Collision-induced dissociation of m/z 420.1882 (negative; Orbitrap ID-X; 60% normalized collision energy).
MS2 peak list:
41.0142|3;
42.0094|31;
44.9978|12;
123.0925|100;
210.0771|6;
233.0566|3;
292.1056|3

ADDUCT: [M+HCOO]-
FORMULA: C18H25N5O4
SMILES: COc1cc(C(=O)NCc2nnnn2C2CCCCC2)cc(OC)c1OC
